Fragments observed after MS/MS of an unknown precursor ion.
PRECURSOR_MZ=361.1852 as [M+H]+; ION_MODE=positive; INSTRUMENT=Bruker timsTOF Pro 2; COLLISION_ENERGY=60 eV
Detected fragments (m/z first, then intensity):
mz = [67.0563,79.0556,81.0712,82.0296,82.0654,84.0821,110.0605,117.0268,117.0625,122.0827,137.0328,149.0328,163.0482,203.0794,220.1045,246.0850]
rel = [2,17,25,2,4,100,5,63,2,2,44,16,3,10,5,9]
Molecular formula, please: C16H23F3N4O2. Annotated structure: O=C(NC1CCCOCC1)N1CCC(n2ccc(C(F)(F)F)n2)CC1.
